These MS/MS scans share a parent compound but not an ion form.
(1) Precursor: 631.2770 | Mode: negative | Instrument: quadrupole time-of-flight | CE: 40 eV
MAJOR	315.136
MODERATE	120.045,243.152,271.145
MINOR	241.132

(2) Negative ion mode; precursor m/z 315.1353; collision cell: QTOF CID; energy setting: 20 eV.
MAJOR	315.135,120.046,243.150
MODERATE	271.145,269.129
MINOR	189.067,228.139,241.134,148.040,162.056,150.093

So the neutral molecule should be 316.1421 from 631.2770 as [2M-H]-, 316.1426 from 315.1353 as [M-H]-.
Molecular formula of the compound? C17H20N2O4. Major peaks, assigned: from the [M-H]- precursor, 271.145 C16H19N2O2-; 269.129 C16H17N2O2-; 243.150 C15H19N2O-; 189.067 C10H9N2O2-; 120.046 C7H6NO-. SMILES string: NC(=O)c1ccc(C(=O)N2C(C(=O)O)CC3CCCCC32)cc1.
